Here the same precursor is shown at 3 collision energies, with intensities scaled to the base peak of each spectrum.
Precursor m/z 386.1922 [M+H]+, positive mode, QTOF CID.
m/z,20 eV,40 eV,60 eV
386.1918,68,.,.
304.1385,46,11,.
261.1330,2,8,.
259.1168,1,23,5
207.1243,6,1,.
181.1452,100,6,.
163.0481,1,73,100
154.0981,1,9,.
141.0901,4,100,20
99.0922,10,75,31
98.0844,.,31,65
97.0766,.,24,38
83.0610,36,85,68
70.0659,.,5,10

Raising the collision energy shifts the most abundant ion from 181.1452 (C9H17N4+) to 163.0481 (C6H6F3N2+).
{"formula": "C16H22F3N7O", "smiles": "C(F)(F)(F)c1nn(C)cc1CNC(=O)N1CCN(C)C(c2nccn2C)C1"}
